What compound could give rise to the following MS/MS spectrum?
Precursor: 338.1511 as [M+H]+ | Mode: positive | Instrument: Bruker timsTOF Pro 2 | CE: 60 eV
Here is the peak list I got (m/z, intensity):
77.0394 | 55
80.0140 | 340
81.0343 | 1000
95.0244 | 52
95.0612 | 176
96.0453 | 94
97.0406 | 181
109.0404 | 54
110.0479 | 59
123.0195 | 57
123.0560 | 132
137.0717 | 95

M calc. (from [M+H]+): 338.1511 - 1.0073 = 337.1438 Da
Entry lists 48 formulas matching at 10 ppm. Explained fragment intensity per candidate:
C16H20FN3O4 +0.1 ppm, 100%
C19H19N3O3 +3.5 ppm, 100%
C9H17F2N9O3 +4.7 ppm, 100%
C14H20ClN7O +6.0 ppm, 100%
C16H23N3O3S -6.5 ppm, 100%
Candidate C19H19N3O3 preferred (+3.5 ppm, RDBE 12); candidates such as C16H20FN3O4 achieve the same coverage only with more heteroatom kinds.
So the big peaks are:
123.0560 C6H7N2O+, loss of C13H13NO2
97.0406 C4H5N2O+, loss of C15H15NO2
95.0612 C5H7N2+, loss of C14H13NO3
81.0343 C5H5O+, loss of C14H15N3O2
80.0140 C4H2NO+, loss of C15H18N2O2
Fragment-to-structure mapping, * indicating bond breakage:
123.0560 *CCn1nc(*)ccc1=O
97.0406 *c1ccc(=O)n(*)n1
81.0343 *Cc1ccco1
The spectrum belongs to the C19H19N3O3 compound CCCn1nc(C(=O)N(Cc2ccco2)c2ccccc2)ccc1=O.
